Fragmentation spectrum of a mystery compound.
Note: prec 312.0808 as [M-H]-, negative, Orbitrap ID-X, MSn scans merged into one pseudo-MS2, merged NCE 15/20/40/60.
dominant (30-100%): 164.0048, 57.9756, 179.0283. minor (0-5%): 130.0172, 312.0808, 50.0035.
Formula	C16H15N3O2S
Smiles	COc1ccc2nc(NC(=O)Nc3cccc(C)c3)sc2c1
